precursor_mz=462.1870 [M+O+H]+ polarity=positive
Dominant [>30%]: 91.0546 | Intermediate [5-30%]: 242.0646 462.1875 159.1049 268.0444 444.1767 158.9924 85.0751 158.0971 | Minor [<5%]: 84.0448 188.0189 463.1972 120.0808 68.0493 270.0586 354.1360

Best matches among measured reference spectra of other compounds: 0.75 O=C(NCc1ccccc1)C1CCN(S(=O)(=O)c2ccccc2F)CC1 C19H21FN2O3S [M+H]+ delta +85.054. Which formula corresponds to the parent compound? C23H28FN3O3S. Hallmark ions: 91.0546 = benzyl/tropylium. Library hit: N-(1-benzylpyrrolidin-3-yl)-1-(4-fluorobenzenesulfonyl)piperidine-3-carboxamide. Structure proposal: O=C(NC1CCN(Cc2ccccc2)C1)C1CCCN(S(=O)(=O)c2ccc(F)cc2)C1. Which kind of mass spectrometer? Bruker timsTOF Pro 2. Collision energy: 40 eV. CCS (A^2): 207.8.
